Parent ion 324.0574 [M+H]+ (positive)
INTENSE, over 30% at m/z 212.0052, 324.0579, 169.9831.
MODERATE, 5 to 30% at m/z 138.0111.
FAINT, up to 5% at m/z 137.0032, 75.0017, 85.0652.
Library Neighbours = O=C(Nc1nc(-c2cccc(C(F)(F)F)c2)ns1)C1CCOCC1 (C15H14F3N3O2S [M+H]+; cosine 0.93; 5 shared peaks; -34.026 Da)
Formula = C14H14ClN3O2S
Smiles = O=C(Nc1nc(-c2cccc(Cl)c2)ns1)C1CCOCC1
Instrument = Bruker timsTOF Pro 2
Collision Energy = stepped 20/40/60 eV
Ccs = 175.2
